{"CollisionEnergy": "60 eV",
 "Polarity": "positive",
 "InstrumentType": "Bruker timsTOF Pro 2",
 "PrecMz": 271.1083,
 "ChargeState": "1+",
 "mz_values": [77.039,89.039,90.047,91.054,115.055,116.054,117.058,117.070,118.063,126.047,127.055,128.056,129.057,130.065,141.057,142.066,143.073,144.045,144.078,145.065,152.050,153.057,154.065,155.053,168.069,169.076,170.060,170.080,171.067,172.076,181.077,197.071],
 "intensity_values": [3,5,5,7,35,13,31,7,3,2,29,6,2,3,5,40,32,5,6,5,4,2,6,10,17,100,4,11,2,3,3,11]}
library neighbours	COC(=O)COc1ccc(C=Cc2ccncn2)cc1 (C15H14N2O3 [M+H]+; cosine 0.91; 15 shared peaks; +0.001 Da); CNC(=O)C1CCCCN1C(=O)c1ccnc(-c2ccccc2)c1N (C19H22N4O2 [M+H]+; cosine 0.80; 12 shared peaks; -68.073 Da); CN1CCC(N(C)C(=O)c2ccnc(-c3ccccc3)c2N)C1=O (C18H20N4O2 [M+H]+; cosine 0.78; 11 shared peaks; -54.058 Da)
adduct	[M+H]+
candidate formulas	C8H20ClN4O2P (-0.8 ppm), C10H17F3N2OS (-1.3 ppm), C15H14N2O3 (+2.2 ppm), C15H17ClF2 (+8.7 ppm); 28 CHNOPSFCl formulas within 10 ppm
formula	C15H14N2O3
smiles	CC(Oc1cccc(C=Cc2ccncn2)c1)C(=O)O
